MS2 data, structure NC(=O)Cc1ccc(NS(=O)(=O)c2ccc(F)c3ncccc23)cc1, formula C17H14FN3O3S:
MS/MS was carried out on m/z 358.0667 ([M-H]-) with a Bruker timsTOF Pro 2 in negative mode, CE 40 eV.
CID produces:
big peaks [>30%]	146.0416 / 148.0648 / 149.0721 / 210.0031 / 294.1058 / 358.0689
mid-size peaks [5-30%]	162.0364 / 251.0989
